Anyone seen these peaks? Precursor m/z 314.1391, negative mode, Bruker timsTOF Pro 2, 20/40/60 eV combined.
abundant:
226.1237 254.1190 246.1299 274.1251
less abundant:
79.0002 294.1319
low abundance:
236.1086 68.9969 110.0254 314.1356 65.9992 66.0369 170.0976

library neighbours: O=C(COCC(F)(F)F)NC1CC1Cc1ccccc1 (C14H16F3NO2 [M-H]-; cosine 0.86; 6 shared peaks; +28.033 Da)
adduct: [M-H]-
formula: C16H20F3NO2
fragments: 254.1190 C16H16NO2-, 246.1299 C15H17FNO-, 226.1237 C15H16NO-
smiles: O=C(COCC(F)(F)F)NCC1CCCC1c1ccccc1
